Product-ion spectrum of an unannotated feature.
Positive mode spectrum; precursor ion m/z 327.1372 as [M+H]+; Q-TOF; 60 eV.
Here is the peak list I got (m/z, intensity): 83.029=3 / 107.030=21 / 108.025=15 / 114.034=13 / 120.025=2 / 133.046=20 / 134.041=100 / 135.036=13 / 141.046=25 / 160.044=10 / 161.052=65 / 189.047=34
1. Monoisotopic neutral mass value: 326.1291
2. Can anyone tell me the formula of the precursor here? C16H16FN6O+
3. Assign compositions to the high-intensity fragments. 189.047 C10H6FN2O+; 161.052 C9H6FN2+; 134.041 C8H5FN+
4. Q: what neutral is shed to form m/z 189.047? C6H10N4
5. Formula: C16H15FN6O
6. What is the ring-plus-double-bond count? 12
7. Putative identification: 1-(2-fluoro-4-{3-methyl-5H,6H,7H,8H-[1,2,4]triazolo[4,3-a]pyrazine-7-carbonyl}phenyl)-1H-pyrazole
8. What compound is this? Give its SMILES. Cc1nnc2n1CCN(C(=O)c1ccc(-n3cccn3)c(F)c1)C2
